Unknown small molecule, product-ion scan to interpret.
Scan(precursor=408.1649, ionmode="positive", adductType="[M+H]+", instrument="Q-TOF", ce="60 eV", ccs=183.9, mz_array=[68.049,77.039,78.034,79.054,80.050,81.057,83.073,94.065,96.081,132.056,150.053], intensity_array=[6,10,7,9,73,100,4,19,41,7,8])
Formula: C19H20F3N5O2
Proposed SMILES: C#CCCN(C)CC(=O)N1CCC(c2nc(-c3ccccn3)no2)(C(F)(F)F)C1
